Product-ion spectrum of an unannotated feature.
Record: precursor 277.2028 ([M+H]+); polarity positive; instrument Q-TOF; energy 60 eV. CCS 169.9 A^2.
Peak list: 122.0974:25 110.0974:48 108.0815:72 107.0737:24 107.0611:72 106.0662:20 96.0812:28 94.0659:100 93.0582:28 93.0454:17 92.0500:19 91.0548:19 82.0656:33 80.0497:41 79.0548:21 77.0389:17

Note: [M+H]+ assumed; M = 277.2028 - 1.0073 = 276.1955 Da.
Note: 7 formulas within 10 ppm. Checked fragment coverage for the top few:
C15H24N4O +1.9 ppm, 100%
C12H25FN4O2 -2.3 ppm, 28%
C15H32S2 +3.6 ppm, 0%
C13H29N2O2P -4.1 ppm, 28%
C8H21FN10 +7.4 ppm, 72%
Fragment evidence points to C15H24N4O; deviation +1.9 ppm, 6 rings plus double bonds.
Main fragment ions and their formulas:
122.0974 C8H12N+, loss of C7H13N3O
110.0974 C7H12N+, loss of C8H13N3O
108.0815 C7H10N+, loss of C8H15N3O
107.0611 C6H7N2+, loss of C9H18N2O
96.0812 C6H10N+, loss of C9H15N3O
94.0659 C6H8N+, loss of C9H17N3O
93.0582 C6H7N+, loss of C9H18N3O
82.0656 C5H8N+, loss of C10H17N3O
80.0497 C5H6N+, loss of C10H19N3O
Final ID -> COCc1nc(C)cc(N2CC3CCN(C)CC3C2)n1 | C15H24N4O
